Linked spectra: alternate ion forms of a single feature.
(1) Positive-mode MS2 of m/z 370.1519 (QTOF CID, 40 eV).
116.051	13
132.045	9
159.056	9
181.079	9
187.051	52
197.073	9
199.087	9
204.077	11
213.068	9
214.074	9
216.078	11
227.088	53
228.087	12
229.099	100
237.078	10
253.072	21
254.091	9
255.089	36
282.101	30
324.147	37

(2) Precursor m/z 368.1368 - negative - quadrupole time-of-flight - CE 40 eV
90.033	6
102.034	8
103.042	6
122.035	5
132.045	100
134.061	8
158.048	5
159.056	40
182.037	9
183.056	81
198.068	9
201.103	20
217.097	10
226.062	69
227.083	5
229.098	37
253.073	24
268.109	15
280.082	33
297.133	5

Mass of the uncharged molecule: 369.1446 from 370.1519 as [M+H]+, 369.1441 from 368.1368 as [M-H]-.
Which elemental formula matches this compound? C18H19N5O4
Note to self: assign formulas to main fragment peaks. from the [M+H]+ precursor, 324.147 C17H18N5O2+, 282.101 C14H12N5O2+, 255.089 C13H11N4O2+, 229.099 C13H13N2O2+, 187.051 C10H7N2O2+
Assigned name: 2-{4-[6-cyclopropyl-3-(propan-2-yl)-[1,2]oxazolo[5,4-b]pyridine-4-amido]-1H-pyrazol-1-yl}acetic acid
Any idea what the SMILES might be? CC(C)c1noc2nc(C3CC3)cc(C(=O)Nc3cnn(CC(=O)O)c3)c12
